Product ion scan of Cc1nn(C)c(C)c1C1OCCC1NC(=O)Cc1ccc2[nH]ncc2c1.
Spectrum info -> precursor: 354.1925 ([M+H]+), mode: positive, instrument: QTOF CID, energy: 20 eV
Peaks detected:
**>30%** 196.1449; 244.1084; 354.1929
**5-30%** 86.0604; 111.0925; 131.0613; 159.0564; 178.1348
CCS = 183.6
